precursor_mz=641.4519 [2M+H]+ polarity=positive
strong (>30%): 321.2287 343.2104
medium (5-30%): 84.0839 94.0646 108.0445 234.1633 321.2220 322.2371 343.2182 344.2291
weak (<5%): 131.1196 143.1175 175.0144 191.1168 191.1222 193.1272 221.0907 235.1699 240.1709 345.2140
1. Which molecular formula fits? C17H28N4O2
2. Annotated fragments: 321.2287 C17H29N4O2+, 108.0445 C6H6NO+, 94.0646 C6H8N+
3. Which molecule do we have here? 2-{methyl[1-(1-methyl-1H-pyrrole-2-carbonyl)piperidin-4-yl]amino}-N-(propan-2-yl)acetamide
4. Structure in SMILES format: CC(C)NC(=O)CN(C)C1CCN(C(=O)c2cccn2C)CC1
5. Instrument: Bruker timsTOF Pro 2
6. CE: 40 eV
7. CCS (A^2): 252.0
